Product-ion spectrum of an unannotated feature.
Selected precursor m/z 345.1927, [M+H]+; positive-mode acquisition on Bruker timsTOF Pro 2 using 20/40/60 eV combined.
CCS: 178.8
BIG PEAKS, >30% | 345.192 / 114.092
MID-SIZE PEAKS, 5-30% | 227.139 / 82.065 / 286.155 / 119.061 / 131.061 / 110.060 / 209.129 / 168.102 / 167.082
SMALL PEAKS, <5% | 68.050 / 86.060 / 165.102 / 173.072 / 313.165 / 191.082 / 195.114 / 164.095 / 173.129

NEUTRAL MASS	344.1848
FRAGMENTS	227.139 C11H19N2O3+, 114.092 C6H12NO+, 82.065 C5H8N+
FORMULA	C18H24N4O3
RDBE	9
SMILES	c12ccccc1ncn2CCC(=O)N1CCCC1(COC)C(=O)NC
